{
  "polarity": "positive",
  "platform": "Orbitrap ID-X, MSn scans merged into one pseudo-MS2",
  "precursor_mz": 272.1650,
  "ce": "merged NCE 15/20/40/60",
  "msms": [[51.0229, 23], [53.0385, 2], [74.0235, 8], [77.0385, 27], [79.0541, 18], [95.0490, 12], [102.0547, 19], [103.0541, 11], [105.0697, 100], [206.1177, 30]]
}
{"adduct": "[M+H]+", "neutral_mass": "271.1572", "candidate_formulas": "C10H21N7S (-0.7 ppm), C17H21NO2 (+1.8 ppm), C7H19F2N7O2 (+3.3 ppm); 9 CHNOPSFCl formulas within 5 ppm", "formula": "C17H21NO2", "fragments": "206.1177 C12H16NO2+; 105.0697 C8H9+; 103.0541 C8H7+; 102.0547 C4H8NO2+; 95.0490 C6H7O+; 79.0541 C6H7+; 77.0385 C6H5+; 51.0229 C4H3+", "smiles": "CCOC(=O)C1C2C=CC(C2)N1C(C)c1ccccc1"}
